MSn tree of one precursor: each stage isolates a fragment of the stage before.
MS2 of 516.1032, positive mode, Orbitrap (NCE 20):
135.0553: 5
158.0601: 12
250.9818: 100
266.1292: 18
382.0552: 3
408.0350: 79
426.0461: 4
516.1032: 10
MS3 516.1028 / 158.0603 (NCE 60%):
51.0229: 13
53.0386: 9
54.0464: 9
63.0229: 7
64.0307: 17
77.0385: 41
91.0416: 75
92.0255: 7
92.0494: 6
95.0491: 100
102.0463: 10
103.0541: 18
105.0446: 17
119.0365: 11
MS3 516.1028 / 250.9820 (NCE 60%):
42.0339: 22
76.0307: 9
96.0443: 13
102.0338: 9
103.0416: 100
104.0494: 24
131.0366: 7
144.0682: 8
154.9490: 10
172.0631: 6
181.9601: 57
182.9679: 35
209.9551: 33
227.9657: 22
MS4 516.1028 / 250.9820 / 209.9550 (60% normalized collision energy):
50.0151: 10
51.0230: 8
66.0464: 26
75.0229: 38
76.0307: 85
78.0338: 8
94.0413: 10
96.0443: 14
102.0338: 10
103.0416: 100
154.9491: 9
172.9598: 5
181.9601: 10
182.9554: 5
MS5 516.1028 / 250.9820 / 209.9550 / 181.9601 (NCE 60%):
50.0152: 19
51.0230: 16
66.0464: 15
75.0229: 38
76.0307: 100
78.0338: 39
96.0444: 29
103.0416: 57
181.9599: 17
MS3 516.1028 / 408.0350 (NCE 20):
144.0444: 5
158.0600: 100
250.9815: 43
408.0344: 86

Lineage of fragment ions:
C26H23BrN5O2+, minus C16H15BrN4O gives C10H8NO+
C26H23BrN5O2+, minus C16H15N3O gives C10H8BrN2O+, minus C2H3N gives C8H5BrNO+, minus CO gives C7H5BrN+
C26H23BrN5O2+, minus C6H8N2 gives C20H15BrN3O2+
ADDUCT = [M+H]+
FORMULA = C26H22BrN5O2
SMILES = C#CCN(Cc1cc2c(=O)nc(C)[nH]c2cc1Br)c1ccc(C(=O)NCc2cccnc2)cc1
